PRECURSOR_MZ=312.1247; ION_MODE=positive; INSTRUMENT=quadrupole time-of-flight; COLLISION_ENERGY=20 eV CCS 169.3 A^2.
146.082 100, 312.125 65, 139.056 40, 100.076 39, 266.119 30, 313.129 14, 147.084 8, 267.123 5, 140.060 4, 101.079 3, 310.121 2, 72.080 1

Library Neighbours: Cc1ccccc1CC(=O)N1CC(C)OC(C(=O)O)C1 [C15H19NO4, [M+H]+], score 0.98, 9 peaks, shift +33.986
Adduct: [M+H]+
Formula: C15H18FNO5
Diagnostic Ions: 100.076 = methylene-morpholinium
Name: rac-(2R,6S)-4-[2-(3-fluoro-4-methoxyphenyl)acetyl]-6-methylmorpholine-2-carboxylic acid
Smiles: CC1CN(C(=O)Cc2ccc(OC)c(F)c2)CC(C(=O)O)O1
